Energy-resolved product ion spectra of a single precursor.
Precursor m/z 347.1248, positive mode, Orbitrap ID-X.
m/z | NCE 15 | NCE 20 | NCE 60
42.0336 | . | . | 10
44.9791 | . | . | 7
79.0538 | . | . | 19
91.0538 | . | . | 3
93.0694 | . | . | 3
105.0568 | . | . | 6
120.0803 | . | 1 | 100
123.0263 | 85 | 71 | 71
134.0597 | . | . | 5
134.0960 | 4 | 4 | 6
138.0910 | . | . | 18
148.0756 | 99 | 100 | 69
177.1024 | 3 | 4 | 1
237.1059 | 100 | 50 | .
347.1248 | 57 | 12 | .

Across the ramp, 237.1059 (C12H17N2OS+) is the base peak at the low end and 120.0803 (C8H10N+) at the high end.
Q: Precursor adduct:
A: [M+H]+
Q: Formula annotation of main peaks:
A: 237.1059 C12H17N2OS+; 148.0756 C9H10NO+; 123.0263 C7H7S+; 120.0803 C8H10N+; 79.0538 C6H7+
Q: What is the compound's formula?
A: C18H22N2OS2
Q: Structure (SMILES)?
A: CN(C)c1cccc(C(=O)N2CCSC(c3cccs3)CC2)c1
